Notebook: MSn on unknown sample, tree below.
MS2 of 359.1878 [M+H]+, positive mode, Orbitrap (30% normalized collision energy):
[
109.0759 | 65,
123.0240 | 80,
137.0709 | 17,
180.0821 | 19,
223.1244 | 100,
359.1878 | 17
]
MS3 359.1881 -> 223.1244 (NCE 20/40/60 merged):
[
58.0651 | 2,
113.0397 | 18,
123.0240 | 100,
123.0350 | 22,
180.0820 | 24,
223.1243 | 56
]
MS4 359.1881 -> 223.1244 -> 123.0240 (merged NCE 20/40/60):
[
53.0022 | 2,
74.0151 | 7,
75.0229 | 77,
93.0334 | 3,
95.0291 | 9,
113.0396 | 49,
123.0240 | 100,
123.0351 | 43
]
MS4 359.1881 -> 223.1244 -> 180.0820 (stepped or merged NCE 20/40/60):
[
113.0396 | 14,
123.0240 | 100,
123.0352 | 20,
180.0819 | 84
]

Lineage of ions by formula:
C19H24FN4O2+ -(C7H8N2O)-> C12H16FN2O+ -(C5H12N2)-> C7H4FO+
C19H24FN4O2+ -(C7H8N2O)-> C12H16FN2O+ -(C2H5N)-> C10H11FNO+
FORMULA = C19H23FN4O2
SMILES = c1cc(F)ccc1C(=O)N1CCCN(C(=O)Cc2c(C)n[nH]c2C)CC1
